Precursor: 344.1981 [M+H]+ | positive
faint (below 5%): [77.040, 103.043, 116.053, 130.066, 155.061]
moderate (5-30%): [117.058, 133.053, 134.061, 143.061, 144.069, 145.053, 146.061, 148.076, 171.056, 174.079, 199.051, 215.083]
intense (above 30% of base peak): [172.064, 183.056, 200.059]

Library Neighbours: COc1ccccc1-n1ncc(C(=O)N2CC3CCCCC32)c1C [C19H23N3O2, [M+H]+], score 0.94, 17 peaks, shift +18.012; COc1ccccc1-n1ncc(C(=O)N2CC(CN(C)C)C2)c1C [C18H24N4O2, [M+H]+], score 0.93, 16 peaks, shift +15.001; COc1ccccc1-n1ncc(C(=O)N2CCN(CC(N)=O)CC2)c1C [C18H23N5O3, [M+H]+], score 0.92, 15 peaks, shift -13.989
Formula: C19H25N3O3
Fragments: 215.083 C12H11N2O2+; 200.059 C11H8N2O2+; 183.056 C11H7N2O+; 172.064 C10H8N2O+; 143.061 C9H7N2+
Rdbe: 9
Groups: amide; alcohol; methoxy; benzene ring; pyrazole
Smiles: COc1ccccc1-n1ncc(C(=O)NC(CO)C2CCCC2)c1C
Instrument: Bruker timsTOF Pro 2
Collision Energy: 60 eV
Ccs: 189.3
